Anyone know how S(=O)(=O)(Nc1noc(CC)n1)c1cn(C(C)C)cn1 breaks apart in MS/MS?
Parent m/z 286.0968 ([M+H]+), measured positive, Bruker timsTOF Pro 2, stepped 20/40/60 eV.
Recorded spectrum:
> 30 %: 173.0385 [C6H9N2O2S+]
5–30 %: 130.9915 [C3H3N2O2S+] / 191.0489 / 286.0972 [C10H16N5O3S+]
≤ 5 %: 87.0018 [C2H3N2S+] / 109.0766 [C6H9N2+]
